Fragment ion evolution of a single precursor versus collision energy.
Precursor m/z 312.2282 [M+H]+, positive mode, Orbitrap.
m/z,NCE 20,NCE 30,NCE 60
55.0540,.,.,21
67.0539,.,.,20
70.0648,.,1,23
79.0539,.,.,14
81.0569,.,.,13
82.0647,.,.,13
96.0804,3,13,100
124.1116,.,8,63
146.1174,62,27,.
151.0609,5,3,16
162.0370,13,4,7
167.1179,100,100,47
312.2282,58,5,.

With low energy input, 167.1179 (C9H15N2O+) is the prominent product ion; with high energy input, 96.0804 (C6H10N+) is.
Fragment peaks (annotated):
167.1179 C9H15N2O+; 146.1174 C7H16NO2+; 124.1116 C8H14N+; 96.0804 C6H10N+; 82.0647 C5H8N+; 81.0569 C5H7N+; 79.0539 C6H7+; 70.0648 C4H8N+
So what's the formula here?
C16H29N3O3
Canonical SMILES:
COCC1(O)CCN(C(=O)NC2CCN(C3CC3)CC2)CC1
